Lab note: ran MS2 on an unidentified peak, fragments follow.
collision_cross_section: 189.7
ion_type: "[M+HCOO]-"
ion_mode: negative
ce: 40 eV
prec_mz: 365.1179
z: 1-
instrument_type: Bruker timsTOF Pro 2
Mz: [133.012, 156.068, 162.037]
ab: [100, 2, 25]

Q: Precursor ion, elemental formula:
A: C17H21N2O5S-
Q: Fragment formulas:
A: 162.037 C9H8NS-; 133.012 C8H5S-
Q: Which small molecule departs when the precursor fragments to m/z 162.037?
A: C8H13NO5
Q: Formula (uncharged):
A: C16H20N2O3S
Q: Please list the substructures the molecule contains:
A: methoxy, urea, benzene ring, thiophene
Q: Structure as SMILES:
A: O=C(NCc1cc2ccccc2s1)NC1COCCC1OC
